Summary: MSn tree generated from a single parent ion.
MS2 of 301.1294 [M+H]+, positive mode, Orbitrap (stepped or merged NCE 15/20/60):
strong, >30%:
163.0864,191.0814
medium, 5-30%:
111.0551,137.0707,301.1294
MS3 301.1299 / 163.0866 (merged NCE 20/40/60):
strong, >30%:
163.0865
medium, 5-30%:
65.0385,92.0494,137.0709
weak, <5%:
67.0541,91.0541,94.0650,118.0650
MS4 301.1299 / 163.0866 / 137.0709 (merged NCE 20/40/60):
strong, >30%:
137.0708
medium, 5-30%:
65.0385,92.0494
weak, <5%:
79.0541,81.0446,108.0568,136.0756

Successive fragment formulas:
C15H17N4O3+, minus C6H6N2O2 gives C9H11N2O+, minus C2H2 gives C7H9N2O+
Formula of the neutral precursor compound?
C15H16N4O3
Proposed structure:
CC(C(=O)Nc1ncccc1O)n1nc2c(cc1=O)CCC2
